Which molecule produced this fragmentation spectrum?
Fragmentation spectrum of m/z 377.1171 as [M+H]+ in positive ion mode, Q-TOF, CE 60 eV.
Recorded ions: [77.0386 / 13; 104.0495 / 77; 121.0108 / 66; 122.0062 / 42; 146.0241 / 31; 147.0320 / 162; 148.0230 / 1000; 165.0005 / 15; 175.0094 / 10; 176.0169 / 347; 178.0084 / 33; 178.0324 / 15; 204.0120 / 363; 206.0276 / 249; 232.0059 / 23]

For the [M+H]+ case the neutral comes to 377.1171 - 1.0073 = 376.1098 Da.
Searched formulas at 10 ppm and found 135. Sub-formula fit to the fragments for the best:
C11H20N8O3S2 -0.4 ppm, 99%
C18H20N2O5S +1.4 ppm, 100%
C15H21FN2O6S -1.6 ppm, 99%
C19H16N6OS -2.1 ppm, 99%
C11H18ClFN10S -2.9 ppm, 99%
Fragments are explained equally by C18H20N2O5S and C11H20N8O3S2; identified formula C18H20N2O5S (+1.4 ppm, RDBE 10).
Peak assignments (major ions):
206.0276 C10H8NO2S+, loss of C8H13NO3
204.0120 C10H6NO2S+, loss of C8H15NO3
176.0169 C9H6NOS+, loss of C9H15NO4
104.0495 C7H6N+, loss of C11H15NO5S
Conclusion: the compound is O=C(NCC1(CO)CCOCC1)c1cnc(-c2ccc3c(c2)OCO3)s1, formula C18H20N2O5S.
